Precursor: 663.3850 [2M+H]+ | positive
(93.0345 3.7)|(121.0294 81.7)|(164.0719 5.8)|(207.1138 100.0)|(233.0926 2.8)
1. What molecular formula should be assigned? C18H25N3O3
2. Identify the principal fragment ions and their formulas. 207.1138 C11H15N2O2+, 164.0719 C9H10NO2+, 121.0294 C7H5O2+, 93.0345 C6H5O+
3. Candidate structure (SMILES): N(CC1CCCC1)C(=O)N1CCN(C(=O)c2cccc(O)c2)CC1
4. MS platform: Bruker timsTOF Pro 2
5. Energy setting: 60 eV
6. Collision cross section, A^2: 243.6
